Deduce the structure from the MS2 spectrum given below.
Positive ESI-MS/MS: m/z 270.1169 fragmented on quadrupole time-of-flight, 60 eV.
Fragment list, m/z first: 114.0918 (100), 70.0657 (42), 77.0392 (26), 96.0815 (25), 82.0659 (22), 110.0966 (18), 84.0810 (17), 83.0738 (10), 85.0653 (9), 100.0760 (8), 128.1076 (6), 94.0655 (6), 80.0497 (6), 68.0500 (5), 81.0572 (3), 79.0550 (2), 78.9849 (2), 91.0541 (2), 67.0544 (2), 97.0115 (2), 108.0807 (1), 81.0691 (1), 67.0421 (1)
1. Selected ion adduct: [M+H]+
2. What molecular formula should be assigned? C13H19NO3S
3. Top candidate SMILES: O=S(=O)(CCN1CCCC1CO)c1ccccc1
